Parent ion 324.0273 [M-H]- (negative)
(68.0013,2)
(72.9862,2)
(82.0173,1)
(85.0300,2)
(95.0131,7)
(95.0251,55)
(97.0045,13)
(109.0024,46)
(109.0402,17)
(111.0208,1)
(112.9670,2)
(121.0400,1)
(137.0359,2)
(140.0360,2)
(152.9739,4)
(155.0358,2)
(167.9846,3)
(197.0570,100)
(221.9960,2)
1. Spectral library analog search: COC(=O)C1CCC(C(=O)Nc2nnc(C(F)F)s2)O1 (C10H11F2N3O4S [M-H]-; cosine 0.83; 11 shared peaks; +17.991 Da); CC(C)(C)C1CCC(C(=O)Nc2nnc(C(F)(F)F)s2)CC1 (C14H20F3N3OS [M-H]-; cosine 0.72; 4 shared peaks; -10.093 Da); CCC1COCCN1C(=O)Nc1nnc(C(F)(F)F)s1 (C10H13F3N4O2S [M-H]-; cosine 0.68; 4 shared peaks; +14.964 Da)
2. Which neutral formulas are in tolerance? C10H10F3N3O4S (+0.5 ppm), C12H14ClF2NO3S (-1.6 ppm), C8H12F4NO6P (+2.3 ppm), C7H12Cl2F3N5O2 (+7.9 ppm), C9H18Cl2FNO4S (+8.7 ppm); 93 CHNOPSFCl formulas within 10 ppm
3. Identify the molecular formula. C10H10F3N3O4S
4. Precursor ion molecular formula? C10H9F3N3O4S-
5. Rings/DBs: 6
6. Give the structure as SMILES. COC(=O)C1CCC(C(=O)Nc2nnc(C(F)(F)F)s2)O1
7. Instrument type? Bruker timsTOF Pro 2
8. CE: 60 eV
9. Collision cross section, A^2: 162.2
